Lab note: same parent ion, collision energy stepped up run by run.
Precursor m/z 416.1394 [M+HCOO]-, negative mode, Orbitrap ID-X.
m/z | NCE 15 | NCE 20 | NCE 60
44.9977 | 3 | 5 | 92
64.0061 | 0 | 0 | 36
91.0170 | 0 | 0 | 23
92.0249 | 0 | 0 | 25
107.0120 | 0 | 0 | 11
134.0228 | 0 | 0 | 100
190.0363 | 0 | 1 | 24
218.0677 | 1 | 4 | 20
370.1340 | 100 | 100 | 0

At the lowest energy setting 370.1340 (C18H20N5O2S-) is the base peak; at the highest, 134.0228 (C5H2N4O-) is.
{"formula": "C18H21N5O2S", "smiles": "CCOc1nccn2c(CNC(=O)C3(c4cccs4)CCCC3)nnc12"}
